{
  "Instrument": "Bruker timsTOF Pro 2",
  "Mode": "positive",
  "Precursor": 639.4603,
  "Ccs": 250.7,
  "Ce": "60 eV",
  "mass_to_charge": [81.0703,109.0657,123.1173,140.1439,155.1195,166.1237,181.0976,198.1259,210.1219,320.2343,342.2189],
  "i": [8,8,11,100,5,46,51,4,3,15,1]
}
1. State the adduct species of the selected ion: [2M+H]+
2. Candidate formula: C18H29N3O2
3. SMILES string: C1CCCC2C(C)CN(C(=O)NCCCc3c(C)noc3C)C12
